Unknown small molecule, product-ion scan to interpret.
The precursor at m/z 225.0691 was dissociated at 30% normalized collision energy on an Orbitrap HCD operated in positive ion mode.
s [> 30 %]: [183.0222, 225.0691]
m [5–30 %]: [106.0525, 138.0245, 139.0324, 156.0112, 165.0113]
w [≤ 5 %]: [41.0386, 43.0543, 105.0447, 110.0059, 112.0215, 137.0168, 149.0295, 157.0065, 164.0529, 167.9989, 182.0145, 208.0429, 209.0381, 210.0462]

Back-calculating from [M+H]+, 225.0691 - 1.0073 yields a neutral mass of 224.0618 Da.
Of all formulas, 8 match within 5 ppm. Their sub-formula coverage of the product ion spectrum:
C10H12N2O2S -0.6 ppm, 99%
C9H14ClFO3 +1.2 ppm, 75%
C8H6F2N6 -1.7 ppm, 78%
C8H14FO4P +2.0 ppm, 7%
C10H9F5 -2.8 ppm, 68%
A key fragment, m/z 138.0245, matches C6H6N2S+ derived from C10H12N2O2S and has no counterpart in C8H6F2N6.
The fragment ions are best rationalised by C10H12N2O2S (delta -0.6 ppm, RDBE 6).
Annotated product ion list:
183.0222 C7H7N2O2S+, loss of propene (C3H6)
165.0113 C7H5N2OS+, loss of C3H8O
139.0324 C6H7N2S+, loss of C4H6O2
138.0245 C6H6N2S+, loss of C4H7O2
43.0543 C3H7+, loss of C7H6N2O2S
Spectrum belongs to 1-methyl-3-(propan-2-yl)-1H-thieno[2,3-c]pyrazole-5-carboxylic acid (C10H12N2O2S); structure given as CC(C)c1nn(C)c2sc(C(=O)O)cc12.
